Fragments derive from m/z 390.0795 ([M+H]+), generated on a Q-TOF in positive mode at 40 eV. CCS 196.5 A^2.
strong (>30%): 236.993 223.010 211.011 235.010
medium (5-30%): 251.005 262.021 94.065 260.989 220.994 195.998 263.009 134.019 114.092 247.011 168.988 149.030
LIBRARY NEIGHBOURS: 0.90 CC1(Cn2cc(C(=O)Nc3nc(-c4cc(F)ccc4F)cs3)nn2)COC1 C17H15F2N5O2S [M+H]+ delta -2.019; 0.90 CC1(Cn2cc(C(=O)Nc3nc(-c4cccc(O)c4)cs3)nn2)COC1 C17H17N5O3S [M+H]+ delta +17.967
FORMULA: C17H16ClN5O2S
FRAGMENTS: 220.994 C10H6ClN2S+; 211.011 C9H8ClN2S+; 195.998 C9H7ClNS+
SMILES: CC1(Cn2cc(C(=O)Nc3nc(-c4ccccc4Cl)cs3)nn2)COC1
